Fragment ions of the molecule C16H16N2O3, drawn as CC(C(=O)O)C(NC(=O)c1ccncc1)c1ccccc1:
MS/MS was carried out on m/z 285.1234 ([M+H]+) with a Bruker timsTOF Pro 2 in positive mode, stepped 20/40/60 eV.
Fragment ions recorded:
285.1239:100 "C16H17N2O3+" | 79.0421:56 "C5H5N+" | 123.0563:32 "C6H7N2O+" | 211.0874:24 "C13H11N2O+" | 80.0496:19 "C5H6N+"
106.0661:13 "C7H8N+" | 107.0372:9 "C6H5NO+" | 149.0354:8 | 95.0612:6 "C5H7N2+" | 77.0392:3 "C6H5+"
105.0458:3 "C6H5N2+" | 183.0924:3 "C12H11N2+" | 107.0496:2 | 91.0553:2 "C7H7+" | 78.0344:2 "C5H4N+"
CCS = 174.0
